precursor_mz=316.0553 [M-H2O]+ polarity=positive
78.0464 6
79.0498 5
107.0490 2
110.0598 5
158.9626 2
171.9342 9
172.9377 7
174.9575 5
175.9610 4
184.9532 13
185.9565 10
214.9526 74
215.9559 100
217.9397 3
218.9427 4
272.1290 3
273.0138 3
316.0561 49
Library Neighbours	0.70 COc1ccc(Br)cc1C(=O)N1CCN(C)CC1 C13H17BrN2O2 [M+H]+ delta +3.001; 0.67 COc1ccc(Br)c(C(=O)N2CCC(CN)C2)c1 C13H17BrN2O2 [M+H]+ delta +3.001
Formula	C15H15ClN4OS
Fragments	78.0464 C6H6+
Smiles	c1(C)ccc(NC(=S)NNC(=O)Nc2ccc(Cl)cc2)cc1
Instrument	Orbitrap ID-X
Collision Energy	merged NCE 20/30/60
